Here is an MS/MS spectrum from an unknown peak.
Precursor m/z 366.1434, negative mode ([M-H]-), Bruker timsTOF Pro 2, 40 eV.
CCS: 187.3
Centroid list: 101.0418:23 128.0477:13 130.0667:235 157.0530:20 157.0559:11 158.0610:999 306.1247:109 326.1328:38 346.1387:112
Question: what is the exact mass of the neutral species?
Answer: 367.1508
Question: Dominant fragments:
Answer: 346.1387 C18H18F2N3O2-; 326.1328 C18H17FN3O2-; 306.1247 C18H16N3O2-; 158.0610 C10H8NO-; 130.0667 C9H8N-
Question: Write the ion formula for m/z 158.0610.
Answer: C10H8NO-
Question: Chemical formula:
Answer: C18H20F3N3O2
Question: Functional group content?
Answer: amide, tertiary amine, benzene ring, pyridine, piperidine, trifluoromethyl
Question: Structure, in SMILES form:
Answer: Cn1cc(C(=O)NC2CCCN(CC(F)(F)F)C2)c2ccccc2c1=O
